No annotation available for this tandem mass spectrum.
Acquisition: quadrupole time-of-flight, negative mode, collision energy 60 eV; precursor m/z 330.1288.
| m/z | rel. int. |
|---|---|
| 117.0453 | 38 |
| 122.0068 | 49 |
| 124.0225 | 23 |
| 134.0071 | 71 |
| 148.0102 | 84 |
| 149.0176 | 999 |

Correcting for [M-H]-, the parent compound comes out at 330.1288 + 1.0073 = 331.1361 Da.
53 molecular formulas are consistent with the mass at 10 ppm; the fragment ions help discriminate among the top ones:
C10H21N9S2 -0.2 ppm, 100%
C14H22FN3O3S -1.6 ppm, 100%
C17H21N3O2S +1.9 ppm, 100%
C12H22ClN7S +4.5 ppm, 100%
Tie-break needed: C17H21N3O2S = C10H21N9S2 on fragment coverage. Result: C17H21N3O2S (+1.9 ppm, RDBE 9).
Explained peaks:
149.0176 C7H5N2S-, loss of C10H15NO2
148.0102 C7H4N2S-, loss of C10H16NO2
134.0071 C7H4NS-, loss of C10H16N2O2
117.0453 C7H5N2-, loss of C10H15NO2S
Matched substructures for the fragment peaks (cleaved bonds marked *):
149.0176 *Nc1nc2ccccc2s1
148.0102 *Nc1nc2ccccc2s1
134.0071 *c1nc2ccccc2s1
Compound: c1cccc2nc(NC(=O)CNC(=O)CC3CCCCC3)sc12; Formula: C17H21N3O2S
